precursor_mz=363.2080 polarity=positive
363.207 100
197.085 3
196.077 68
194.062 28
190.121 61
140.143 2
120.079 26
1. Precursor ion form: [M+Na]+
2. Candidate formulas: C18H29F5 (-0.5 ppm), C18H32N2O2S (+1.0 ppm), C16H34FO4P (+2.7 ppm), C10H29ClN10O (-7.8 ppm), C15H34Cl2N4 (+8.0 ppm); 25 CHNOPSFCl formulas within 10 ppm
3. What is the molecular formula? C18H32N2O2S
4. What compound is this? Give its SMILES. CC1CCN(C(=O)CSC(C)(C)C(=O)N2CCC(C)C2C)C1C
5. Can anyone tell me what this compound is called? 1-(2,3-dimethylpyrrolidin-1-yl)-2-{[2-(2,3-dimethylpyrrolidin-1-yl)-2-oxoethyl]sulfanyl}-2-methylpropan-1-one
6. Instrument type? Bruker timsTOF Pro 2
7. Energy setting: 40 eV
8. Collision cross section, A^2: 191.6
